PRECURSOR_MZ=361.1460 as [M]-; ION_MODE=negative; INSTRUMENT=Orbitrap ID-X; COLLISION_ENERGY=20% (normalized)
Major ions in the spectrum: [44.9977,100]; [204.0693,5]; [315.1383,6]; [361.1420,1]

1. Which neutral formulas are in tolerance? C13H30Cl2N3O2P (+0.5 ppm), C18H23N3O3S (-1.6 ppm), C11H26ClFN5O3P (+2.4 ppm), C18H26ClF2NS (+3.3 ppm); 39 CHNOPSFCl formulas within 5 ppm
2. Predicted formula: C18H23N3O3S
